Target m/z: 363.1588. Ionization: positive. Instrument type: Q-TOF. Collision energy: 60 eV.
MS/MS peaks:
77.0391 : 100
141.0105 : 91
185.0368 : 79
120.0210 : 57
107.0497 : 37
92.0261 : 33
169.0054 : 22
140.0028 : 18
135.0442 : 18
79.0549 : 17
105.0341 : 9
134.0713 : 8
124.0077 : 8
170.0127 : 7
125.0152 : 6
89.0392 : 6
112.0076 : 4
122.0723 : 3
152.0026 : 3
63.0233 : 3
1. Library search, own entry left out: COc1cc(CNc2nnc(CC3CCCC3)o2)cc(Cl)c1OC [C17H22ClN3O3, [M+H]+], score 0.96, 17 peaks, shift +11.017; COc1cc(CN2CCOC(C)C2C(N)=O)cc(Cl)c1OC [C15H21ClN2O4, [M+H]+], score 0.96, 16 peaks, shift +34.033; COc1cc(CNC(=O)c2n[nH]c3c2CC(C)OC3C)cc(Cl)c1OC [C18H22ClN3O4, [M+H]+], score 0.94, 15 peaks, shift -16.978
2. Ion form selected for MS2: [M+H]+
3. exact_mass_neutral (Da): 362.1510
4. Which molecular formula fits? C18H23ClN4O2
5. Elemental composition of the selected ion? C18H24ClN4O2+
6. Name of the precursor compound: N-[(3-chloro-4,5-dimethoxyphenyl)methyl]-1-(pyrimidin-2-yl)piperidin-4-amine
7. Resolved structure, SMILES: COc1cc(CNC2CCN(c3ncccn3)CC2)cc(Cl)c1OC
